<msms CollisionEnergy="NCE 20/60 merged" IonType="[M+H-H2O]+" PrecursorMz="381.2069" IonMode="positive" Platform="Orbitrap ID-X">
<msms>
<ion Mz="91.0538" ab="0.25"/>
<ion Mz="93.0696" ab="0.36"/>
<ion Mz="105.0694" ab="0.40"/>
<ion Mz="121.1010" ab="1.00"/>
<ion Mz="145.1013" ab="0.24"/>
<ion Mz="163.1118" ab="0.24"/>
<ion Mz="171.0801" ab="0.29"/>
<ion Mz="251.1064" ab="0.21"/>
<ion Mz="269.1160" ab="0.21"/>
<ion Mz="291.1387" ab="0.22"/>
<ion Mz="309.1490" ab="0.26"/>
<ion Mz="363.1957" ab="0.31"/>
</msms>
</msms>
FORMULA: C24H30O5
NEUTRAL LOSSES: H2O (water) to 363.1957
CLASS: Fatty alcohols
SMILES: CC#CCC(C)C(O)C=CC1C(O)CC2Oc3c(CCCC(=O)O)cccc3C21
NAME: beraprost
